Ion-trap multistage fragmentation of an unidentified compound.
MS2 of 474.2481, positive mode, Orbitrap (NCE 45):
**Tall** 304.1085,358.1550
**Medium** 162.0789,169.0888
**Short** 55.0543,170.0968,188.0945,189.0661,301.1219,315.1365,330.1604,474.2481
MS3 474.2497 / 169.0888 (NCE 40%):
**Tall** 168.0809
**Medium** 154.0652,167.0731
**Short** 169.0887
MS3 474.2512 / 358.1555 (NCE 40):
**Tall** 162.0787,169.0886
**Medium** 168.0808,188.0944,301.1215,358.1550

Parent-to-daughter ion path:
C27H32N5O3+, minus C15H21N4O3 gives C12H11N+
C27H32N5O3+, minus C5H12N2O gives C22H20N3O2+
What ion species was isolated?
[M+H]+
Best-fit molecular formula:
C27H31N5O3
In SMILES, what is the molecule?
C1(O)CCN(C(=O)c2cc(OC)c3c(c2)nc(-c2cc4ccccc4n2CC2CC2)n3C)CC1N
